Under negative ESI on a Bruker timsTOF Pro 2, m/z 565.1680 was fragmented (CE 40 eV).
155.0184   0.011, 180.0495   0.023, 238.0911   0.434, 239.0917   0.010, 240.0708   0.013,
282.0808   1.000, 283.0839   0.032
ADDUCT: [2M-H]-
FORMULA: C13H17NO4S
SMILES: O=C(O)CC1COCCN1C(=O)c1cc(C)sc1C
NAME: 2-[4-(2,5-dimethylthiophene-3-carbonyl)morpholin-3-yl]acetic acid
